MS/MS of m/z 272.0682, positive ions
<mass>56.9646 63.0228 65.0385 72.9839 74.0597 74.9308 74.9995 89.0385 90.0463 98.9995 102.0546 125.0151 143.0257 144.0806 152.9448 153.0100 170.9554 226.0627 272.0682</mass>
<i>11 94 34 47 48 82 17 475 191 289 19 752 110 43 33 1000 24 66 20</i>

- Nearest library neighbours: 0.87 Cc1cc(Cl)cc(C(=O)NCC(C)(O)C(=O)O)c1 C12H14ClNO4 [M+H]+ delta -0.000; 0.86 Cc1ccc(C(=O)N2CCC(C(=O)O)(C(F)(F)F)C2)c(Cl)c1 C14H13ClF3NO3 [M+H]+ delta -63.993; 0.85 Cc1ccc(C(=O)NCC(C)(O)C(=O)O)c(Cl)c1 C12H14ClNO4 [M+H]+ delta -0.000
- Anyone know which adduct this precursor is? [M+H]+
- Formula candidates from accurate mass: C11H14NO5P (-0.1 ppm), C12H14ClNO4 (-0.8 ppm), C14H5N7 (+1.0 ppm), C11H14FN3S2 (-1.5 ppm); 17 CHNOPSFCl formulas within 5 ppm
- Neutral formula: C12H14ClNO4
- What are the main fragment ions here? 153.0100 C8H6ClO+; 125.0151 C7H6Cl+; 89.0385 C7H5+
- Structural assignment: Cc1ccc(C(=O)NCC(C)(O)C(=O)O)cc1Cl
- Name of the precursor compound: 3-[(3-chloro-4-methylphenyl)formamido]-2-hydroxy-2-methylpropanoic acid
- MS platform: Orbitrap ID-X, MSn scans merged into one pseudo-MS2
- Collision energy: stepped or merged NCE 20/30/40/60
